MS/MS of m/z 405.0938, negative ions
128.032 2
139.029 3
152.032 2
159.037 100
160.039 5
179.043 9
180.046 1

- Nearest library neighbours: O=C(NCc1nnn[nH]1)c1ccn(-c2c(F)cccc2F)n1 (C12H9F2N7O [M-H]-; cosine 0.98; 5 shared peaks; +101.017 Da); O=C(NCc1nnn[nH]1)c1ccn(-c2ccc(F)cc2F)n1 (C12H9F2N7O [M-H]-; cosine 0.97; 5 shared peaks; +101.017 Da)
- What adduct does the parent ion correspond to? [M-H]-
- Which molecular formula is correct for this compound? C19H17ClF2N4O2
- Which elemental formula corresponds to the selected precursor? C19H16ClF2N4O2-
- SMILES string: O=C(NCCO)c1ccc(NCc2ccn(-c3ccc(F)cc3F)n2)cc1Cl
- MS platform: Bruker timsTOF Pro 2
- CE: 40 eV
- Collision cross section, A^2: 203.0
